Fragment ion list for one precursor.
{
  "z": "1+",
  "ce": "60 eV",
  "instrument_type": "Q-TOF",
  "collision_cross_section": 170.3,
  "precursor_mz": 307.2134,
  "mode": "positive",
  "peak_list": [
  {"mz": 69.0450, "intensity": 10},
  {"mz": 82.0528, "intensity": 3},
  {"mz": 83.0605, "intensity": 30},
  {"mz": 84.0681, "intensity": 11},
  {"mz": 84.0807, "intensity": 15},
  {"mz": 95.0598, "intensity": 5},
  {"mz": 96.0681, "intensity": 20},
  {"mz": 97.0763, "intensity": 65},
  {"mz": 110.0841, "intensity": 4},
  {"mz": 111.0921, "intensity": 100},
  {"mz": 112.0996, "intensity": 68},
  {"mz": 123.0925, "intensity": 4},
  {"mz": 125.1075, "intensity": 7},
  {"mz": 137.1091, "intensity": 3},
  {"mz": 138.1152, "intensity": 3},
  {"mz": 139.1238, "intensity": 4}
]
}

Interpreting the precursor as [M+H]+ gives M = 307.2134 - 1.0073, i.e. 306.2061 Da.
Taking C16H26N4O2 from the 11 candidates at 10 ppm (+1.8 ppm error, RDBE 6).
Identify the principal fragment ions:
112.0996 C6H12N2+, loss of C10H15N2O2
111.0921 C6H11N2+, loss of C10H16N2O2
97.0763 C5H9N2+, loss of C11H18N2O2
96.0681 C5H8N2+, loss of C11H19N2O2
84.0807 C5H10N+, loss of C11H17N3O2
84.0681 C4H8N2+, loss of C12H19N2O2
83.0605 C4H7N2+, loss of C12H20N2O2
The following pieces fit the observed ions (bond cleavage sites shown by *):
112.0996 *C1CN(*)CCN1CC
111.0921 *C1CN(*)CCN1CC
97.0763 *CC(*)c1ncc[nH]1
96.0681 *CC(*)c1ncc[nH]1
Conclusion: 2-(cyclopropylmethoxy)-1-[4-ethyl-3-(1H-imidazol-2-yl)piperazin-1-yl]propan-1-one, C16H26N4O2, CCN1CCN(C(=O)C(C)OCC2CC2)CC1c1ncc[nH]1.
